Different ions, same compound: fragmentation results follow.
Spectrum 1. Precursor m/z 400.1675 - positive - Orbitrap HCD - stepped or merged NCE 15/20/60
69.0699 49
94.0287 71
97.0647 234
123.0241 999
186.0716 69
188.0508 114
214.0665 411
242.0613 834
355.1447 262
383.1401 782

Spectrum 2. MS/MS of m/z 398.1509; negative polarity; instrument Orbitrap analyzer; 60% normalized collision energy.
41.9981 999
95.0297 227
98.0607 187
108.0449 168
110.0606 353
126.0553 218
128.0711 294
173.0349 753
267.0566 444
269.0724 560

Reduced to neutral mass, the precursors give 399.1602 from 400.1675 as [M+H]+; 399.1582 from 398.1509 as [M-H]-.
- Molecular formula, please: C21H22FN3O4
- Which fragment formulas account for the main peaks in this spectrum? from the [M-H]- precursor, 173.0349 C9H5N2O2-; 128.0711 C6H10NO2-; 110.0606 C6H8NO-; 95.0297 C6H4F-; 41.9981 CNO-
- Structure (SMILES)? NC(=O)C1(CNC(=O)c2cccc(NC(=O)c3ccc(F)cc3)c2)CCOCC1
